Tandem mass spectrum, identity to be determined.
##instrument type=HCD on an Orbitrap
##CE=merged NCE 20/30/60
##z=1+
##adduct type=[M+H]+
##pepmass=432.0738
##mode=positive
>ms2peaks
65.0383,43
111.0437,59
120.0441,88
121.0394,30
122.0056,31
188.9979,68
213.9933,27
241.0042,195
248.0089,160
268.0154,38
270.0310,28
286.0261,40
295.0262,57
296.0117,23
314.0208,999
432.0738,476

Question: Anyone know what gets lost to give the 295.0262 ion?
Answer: C7H7NO2
Question: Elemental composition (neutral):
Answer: C19H12F3N5O2S
Question: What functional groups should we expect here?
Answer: amide, phenol, benzene ring, thiophene, pyrazole, pyrimidine, trifluoromethyl
Question: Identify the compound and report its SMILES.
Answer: O=C(NN=Cc1cccc(O)c1)c1cc2nc(-c3cccs3)cc(C(F)(F)F)n2n1
